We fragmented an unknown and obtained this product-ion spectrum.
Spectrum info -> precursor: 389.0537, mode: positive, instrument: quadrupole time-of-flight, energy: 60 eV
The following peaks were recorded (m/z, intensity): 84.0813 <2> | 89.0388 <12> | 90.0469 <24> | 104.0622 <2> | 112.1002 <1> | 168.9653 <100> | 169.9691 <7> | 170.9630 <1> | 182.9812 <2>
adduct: [M+H]+
neutral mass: 388.0456
precursor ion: C15H22BrN2O3S+
formula: C15H21BrN2O3S
groups: amide; secondary amine; benzene ring; piperazine; aryl bromide
smiles: CC1CN(C(=O)CS(=O)(=O)Cc2cccc(Br)c2)CC(C)N1
